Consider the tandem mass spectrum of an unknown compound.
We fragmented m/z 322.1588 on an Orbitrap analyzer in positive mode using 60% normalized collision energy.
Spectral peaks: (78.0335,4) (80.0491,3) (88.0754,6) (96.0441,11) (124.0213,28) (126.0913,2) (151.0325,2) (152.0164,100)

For [M+H]+ the neutral molecule weighs 322.1588 - 1.0073 = 321.1515.
How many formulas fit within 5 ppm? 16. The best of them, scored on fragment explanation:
C9H23N9S2 -0.8 ppm, 22%
C16H23N3O2S +1.3 ppm, 100%
C13H24FN3O3S -2.2 ppm, 34%
C14H28NO3PS -3.8 ppm, 34%
C16H23N3O2S accounts for the largest share of fragment intensity and is selected (+1.3 ppm, RDBE 7).
Main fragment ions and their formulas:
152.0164 C7H6NOS+, loss of C9H18N2O
124.0213 C6H6NS+, loss of C10H18N2O2
96.0441 C5H6NO+, loss of C11H18N2OS
88.0754 C4H10NO+, loss of C12H14N2OS
78.0335 C5H4N+, loss of C11H20N2O2S
Compound: CSc1ncccc1C(=O)NCC1(N2CCOCC2)CCC1; Formula: C16H23N3O2S
